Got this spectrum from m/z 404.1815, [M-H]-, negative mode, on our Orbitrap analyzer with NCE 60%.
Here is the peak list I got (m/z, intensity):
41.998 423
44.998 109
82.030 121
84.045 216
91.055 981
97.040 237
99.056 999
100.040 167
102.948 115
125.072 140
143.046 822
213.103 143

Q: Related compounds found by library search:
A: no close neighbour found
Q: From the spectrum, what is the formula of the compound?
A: C20H27N3O6
Q: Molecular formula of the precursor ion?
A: C20H26N3O6-
Q: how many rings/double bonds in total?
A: 9
Q: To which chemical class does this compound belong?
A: Amino acids, peptides, and analogues
Q: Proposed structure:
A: C(CCc1ccccc1)(NC(C)C(=O)N1C(=O)N(C)CC1C(=O)O)C(=O)OCC
Q: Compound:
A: imidapril
